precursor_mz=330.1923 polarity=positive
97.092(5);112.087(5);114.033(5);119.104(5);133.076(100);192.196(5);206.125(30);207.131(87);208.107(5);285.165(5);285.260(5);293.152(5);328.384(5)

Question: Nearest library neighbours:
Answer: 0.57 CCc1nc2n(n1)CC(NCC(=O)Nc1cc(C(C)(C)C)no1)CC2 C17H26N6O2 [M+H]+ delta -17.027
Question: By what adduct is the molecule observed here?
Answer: [M+H]+
Question: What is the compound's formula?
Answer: C17H23N5O2
Question: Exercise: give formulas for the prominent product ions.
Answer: 133.076 C8H9N2+
Question: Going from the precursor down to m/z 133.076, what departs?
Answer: C9H15N3O2
Question: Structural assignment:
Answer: Cc1cc[nH]c1C(=O)NCC1CCC(=O)N(C)C1c1cnn(C)c1
Question: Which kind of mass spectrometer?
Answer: Bruker timsTOF Pro 2
Question: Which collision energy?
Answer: stepped 20/40/60 eV
Question: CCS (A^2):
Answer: 207.7
